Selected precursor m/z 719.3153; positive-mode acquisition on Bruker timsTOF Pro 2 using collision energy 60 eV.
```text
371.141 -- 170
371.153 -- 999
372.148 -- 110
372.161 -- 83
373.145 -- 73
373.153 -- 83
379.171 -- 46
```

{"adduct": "[2M+Na]+", "formula": "C17H24N4O2S"}
